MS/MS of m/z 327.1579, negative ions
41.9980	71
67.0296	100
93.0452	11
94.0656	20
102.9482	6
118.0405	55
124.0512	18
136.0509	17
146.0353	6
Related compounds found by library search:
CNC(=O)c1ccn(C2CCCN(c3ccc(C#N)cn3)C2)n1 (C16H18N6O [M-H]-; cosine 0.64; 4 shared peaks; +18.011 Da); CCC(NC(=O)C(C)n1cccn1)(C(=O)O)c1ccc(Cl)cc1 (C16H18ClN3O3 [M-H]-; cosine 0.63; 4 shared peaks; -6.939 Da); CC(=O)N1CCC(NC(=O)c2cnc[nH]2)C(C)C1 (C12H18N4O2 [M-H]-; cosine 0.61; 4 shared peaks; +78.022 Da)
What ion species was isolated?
[M-H]-
Possible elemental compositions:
C13H29O7P (+0.3 ppm), C16H20N6O2 (+1.2 ppm), C15H25ClN4O2 (-4.3 ppm); 21 CHNOPSFCl formulas within 5 ppm
Formula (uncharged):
C16H20N6O2
MS2 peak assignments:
118.0405 C6H4N3-; 67.0296 C3H3N2-; 41.9980 CNO-
Substructure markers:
41.9980 = cyanate
What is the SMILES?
C(N)(=O)c1cnccc1N1CCCC(n2ccc(C(=O)NC)n2)C1
Which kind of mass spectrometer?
Orbitrap ID-X
Collision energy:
NCE 60%
